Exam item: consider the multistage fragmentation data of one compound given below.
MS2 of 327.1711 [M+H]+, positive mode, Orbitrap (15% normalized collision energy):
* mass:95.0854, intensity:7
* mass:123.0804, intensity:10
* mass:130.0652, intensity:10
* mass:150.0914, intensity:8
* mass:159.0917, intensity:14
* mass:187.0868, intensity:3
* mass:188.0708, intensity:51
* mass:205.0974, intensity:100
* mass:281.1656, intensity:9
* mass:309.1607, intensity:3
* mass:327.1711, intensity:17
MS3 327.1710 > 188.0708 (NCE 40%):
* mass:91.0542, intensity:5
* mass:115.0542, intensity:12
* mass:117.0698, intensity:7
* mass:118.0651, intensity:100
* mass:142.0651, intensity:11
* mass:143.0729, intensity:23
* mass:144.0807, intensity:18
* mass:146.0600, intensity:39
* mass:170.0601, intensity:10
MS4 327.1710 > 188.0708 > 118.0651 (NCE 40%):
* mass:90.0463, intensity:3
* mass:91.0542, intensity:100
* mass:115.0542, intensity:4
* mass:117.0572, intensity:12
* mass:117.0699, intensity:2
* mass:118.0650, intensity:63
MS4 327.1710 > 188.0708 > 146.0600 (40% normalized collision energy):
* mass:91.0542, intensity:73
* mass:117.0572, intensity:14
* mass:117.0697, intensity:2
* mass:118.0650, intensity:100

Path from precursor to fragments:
C19H23N2O3+ -(C8H13NO)-> C11H10NO2+ -(C3H2O2)-> C8H8N+
C19H23N2O3+ -(C8H13NO)-> C11H10NO2+ -(C2H2O)-> C9H8NO+
{"formula": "C19H22N2O3", "smiles": "O=C(CC1=CCCCC1)NC(Cc1c[nH]c2ccccc12)C(=O)O"}
